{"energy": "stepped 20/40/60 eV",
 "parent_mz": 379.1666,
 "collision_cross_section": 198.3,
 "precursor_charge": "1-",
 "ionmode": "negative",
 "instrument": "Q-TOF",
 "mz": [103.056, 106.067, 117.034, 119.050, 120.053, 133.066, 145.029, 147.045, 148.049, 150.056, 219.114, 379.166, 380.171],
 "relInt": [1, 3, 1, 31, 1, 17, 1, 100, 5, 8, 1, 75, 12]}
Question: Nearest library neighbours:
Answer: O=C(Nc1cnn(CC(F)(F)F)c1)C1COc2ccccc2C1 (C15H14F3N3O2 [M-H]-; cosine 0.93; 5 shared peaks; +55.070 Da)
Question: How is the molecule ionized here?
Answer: [M-H]-
Question: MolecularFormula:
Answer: C22H24N2O4
Question: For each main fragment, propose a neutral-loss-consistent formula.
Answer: 147.045 C9H7O2-, 133.066 C9H9O-, 119.050 C8H7O-, 106.067 C7H8N-
Question: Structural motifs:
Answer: amide; benzene ring; morpholine
Question: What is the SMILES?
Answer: Cc1c(NC(=O)C2COc3ccccc3C2)cccc1C(=O)N1CCOCC1
